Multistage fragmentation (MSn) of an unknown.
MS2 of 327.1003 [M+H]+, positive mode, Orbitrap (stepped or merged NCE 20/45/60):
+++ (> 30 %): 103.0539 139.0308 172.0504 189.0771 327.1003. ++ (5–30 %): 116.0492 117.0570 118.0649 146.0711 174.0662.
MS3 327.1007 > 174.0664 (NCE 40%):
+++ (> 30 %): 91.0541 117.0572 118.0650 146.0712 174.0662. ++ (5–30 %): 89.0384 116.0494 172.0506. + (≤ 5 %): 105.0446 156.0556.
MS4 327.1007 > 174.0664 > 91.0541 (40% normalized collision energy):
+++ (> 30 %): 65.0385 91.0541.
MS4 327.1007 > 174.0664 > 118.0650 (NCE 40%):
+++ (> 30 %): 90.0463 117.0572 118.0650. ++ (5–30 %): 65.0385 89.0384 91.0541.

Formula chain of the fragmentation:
C17H16ClN4O+ -(C8H8ClN)-> C9H8N3O+ -(C2HN3O)-> C7H7+
C17H16ClN4O+ -(C8H8ClN)-> C9H8N3O+ -(CN2O)-> C8H8N+
{"formula": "C17H15ClN4O", "smiles": "CC(NC(=O)c1cn[nH]c1-c1cccnc1)c1ccc(Cl)cc1"}
